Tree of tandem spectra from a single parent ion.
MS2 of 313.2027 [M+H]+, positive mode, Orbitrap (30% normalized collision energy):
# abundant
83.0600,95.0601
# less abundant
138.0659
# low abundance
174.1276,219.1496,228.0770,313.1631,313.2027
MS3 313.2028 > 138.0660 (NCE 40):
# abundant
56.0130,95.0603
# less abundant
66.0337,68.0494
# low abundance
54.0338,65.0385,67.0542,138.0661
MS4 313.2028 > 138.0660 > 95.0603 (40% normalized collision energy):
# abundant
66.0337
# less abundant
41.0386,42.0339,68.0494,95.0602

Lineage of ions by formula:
C18H25N4O+ -(C12H17N)-> C6H8N3O+ -(CHNO)-> C5H7N2+
FORMULA	C18H24N4O
SMILES	Cc1[nH]ncc1CNC(=O)NC1CCC(c2ccccc2)CC1
